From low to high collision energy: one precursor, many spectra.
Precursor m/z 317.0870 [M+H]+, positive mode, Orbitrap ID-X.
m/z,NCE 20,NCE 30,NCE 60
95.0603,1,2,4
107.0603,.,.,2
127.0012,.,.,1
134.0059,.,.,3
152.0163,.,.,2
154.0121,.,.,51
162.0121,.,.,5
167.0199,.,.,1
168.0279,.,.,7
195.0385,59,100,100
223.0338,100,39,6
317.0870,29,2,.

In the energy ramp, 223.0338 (C10H8FN2OS+) starts as the base peak and 195.0385 (C9H8FN2S+) ends as it.
- Major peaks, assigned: 223.0338 C10H8FN2OS+; 195.0385 C9H8FN2S+; 154.0121 C7H5FNS+
- Determine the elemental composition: C15H13FN4OS
- Molecular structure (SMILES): c1ncccc1NC(=O)CN(C)c1nc2c(F)cccc2s1
